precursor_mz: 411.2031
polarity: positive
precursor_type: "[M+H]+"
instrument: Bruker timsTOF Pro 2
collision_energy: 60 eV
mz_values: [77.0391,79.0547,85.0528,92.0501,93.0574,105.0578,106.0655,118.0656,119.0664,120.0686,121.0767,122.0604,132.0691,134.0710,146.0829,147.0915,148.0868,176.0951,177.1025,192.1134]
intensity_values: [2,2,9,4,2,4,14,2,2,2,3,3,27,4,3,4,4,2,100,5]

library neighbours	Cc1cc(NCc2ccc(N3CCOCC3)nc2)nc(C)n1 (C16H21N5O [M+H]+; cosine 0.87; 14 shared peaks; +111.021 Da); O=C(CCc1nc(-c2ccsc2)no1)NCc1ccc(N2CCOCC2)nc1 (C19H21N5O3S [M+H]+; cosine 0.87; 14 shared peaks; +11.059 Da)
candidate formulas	C22H26N4O4 (+1.0 ppm), C16H35N4O2PS2 (+4.7 ppm), C19H27F5N2O2 (-8.4 ppm); 101 CHNOPSFCl formulas within 10 ppm
formula	C22H26N4O4
groups	amide; lactam; benzene ring; pyridine; morpholine
smiles	O=C(COc1cccc(N2CCCC2=O)c1)NCc1ccc(N2CCOCC2)nc1
